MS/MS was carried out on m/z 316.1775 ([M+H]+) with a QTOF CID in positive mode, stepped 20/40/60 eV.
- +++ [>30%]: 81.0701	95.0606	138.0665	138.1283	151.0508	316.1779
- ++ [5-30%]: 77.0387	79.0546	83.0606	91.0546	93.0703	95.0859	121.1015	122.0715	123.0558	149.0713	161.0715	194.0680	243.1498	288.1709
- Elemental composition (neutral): C16H21N5O2
- What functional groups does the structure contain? amide
- Compound: N-(1-{bicyclo[2.2.1]heptan-2-yl}ethyl)-6-methyl-4-oxo-4H,5H-[1,2,3]triazolo[1,5-a]pyrazine-3-carboxamide
- Annotation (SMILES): Cc1cn2nnc(C(=O)NC(C)C3CC4CCC3C4)c2c(=O)[nH]1
